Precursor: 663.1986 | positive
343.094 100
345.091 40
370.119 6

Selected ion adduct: [2M+Na]+
Best-fit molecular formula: C15H17ClN4O2
Composition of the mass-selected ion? C30H34Cl2N8NaO4+
Instrument: Bruker timsTOF Pro 2
Collision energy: stepped 20/40/60 eV
Collision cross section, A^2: 253.0
